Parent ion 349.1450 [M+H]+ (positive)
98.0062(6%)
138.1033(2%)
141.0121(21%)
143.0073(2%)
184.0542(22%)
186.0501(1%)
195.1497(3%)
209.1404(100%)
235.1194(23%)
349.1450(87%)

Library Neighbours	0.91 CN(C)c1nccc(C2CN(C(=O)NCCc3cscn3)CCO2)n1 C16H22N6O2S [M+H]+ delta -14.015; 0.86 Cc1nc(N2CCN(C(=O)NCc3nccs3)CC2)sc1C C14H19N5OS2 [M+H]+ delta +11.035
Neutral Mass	348.1368
Formula	C15H20N6O2S
Precursor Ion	C15H21N6O2S+
Fragments	235.1194 C11H15N4O2+, 209.1404 C10H17N4O+, 184.0542 C7H10N3OS+, 141.0121 C5H5N2OS+, 98.0062 C4H4NS+
Smiles	CN(C)c1nccc(C2CN(C(=O)NCc3cscn3)CCO2)n1
Instrument	Bruker timsTOF Pro 2
Collision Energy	20 eV
Ccs	171.9
